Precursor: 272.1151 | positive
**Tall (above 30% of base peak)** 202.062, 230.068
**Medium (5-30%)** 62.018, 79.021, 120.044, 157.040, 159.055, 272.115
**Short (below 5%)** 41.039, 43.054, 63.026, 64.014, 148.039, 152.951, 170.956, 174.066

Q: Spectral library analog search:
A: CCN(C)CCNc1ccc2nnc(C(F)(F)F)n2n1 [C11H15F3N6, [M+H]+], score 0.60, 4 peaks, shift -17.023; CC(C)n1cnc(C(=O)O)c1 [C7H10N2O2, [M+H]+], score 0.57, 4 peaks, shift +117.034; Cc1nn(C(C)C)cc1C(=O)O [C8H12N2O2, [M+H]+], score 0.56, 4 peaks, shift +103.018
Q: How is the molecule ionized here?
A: [M+H]+
Q: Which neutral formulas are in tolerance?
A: C8H16F3N5S (-0.1 ppm), C10H14FN5O3 (-0.9 ppm), C13H13N5O2 (+3.3 ppm); 9 CHNOPSFCl formulas within 5 ppm
Q: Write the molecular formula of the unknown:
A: C13H13N5O2
Q: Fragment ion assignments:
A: 230.068 C10H8N5O2+
Q: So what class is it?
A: Organoheterocyclic compounds / Triazolopyrimidines
Q: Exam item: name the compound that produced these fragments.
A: Zaprinast
Q: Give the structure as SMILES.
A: CCCOc1ccccc1-c1nc2[nH][nH]nc-2c(=O)n1
Q: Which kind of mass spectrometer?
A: Orbitrap ID-X
Q: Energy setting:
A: NCE 30%
